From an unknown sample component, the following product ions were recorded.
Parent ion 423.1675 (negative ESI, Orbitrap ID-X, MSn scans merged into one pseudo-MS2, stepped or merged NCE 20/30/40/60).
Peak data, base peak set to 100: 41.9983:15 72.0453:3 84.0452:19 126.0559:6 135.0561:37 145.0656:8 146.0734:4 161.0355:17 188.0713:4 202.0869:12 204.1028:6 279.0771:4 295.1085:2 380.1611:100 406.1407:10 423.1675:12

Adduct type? [M-H]-. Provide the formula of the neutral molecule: C22H24N4O5. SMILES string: COc1ccc(C2C(C(=O)Nc3cccc(C(=O)NC(N)=O)c3)CCC(=O)N2C)cc1.
